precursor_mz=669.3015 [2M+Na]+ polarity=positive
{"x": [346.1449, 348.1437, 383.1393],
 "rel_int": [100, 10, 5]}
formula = C17H25NO3S
fragments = 346.1449 C17H25NNaO3S+
instrument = Bruker timsTOF Pro 2
collision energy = stepped 20/40/60 eV
ccs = 260.2
